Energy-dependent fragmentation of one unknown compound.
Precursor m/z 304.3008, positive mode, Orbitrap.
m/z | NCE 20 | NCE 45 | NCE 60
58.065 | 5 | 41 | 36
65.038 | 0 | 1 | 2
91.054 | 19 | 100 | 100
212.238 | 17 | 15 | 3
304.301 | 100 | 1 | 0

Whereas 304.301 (C21H38N+) is the most intense fragment under gentle conditions, 91.054 (C7H7+) prevails under harsh ones.
- How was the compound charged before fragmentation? [M]+
- Main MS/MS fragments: 212.238 C14H30N+; 91.054 C7H7+; 58.065 C3H8N+
- So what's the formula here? C21H38N+
- What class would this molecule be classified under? Benzene and substituted derivatives / Phenylmethylamines
- 2D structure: CCCCCCCCCCCC[N+](C)(C)Cc1ccccc1
- Compound: Benzododecinium
